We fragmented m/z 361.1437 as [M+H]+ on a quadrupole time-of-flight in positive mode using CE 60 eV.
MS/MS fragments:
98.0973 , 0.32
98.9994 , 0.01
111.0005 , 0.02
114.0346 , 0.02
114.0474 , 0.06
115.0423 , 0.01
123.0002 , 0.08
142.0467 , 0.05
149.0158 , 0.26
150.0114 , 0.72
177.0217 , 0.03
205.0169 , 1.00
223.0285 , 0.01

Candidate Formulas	C18H23F3O2S (-1.8 ppm), C14H14F2N10 (-1.9 ppm), C17H26Cl2N2O2 (-2.0 ppm), C18H21ClN4O2 (+3.1 ppm), C12H26Cl2N4O4 (+9.2 ppm); 91 CHNOPSFCl formulas within 10 ppm
Formula	C18H21ClN4O2
Fragments	205.0169 C10H6ClN2O+; 177.0217 C9H6ClN2+; 98.0973 C6H12N+
Rdbe	10
Smiles	C1(CNC(=O)c2cc(-c3ccccc3Cl)[nH]n2)CCN(C(C)=O)CC1
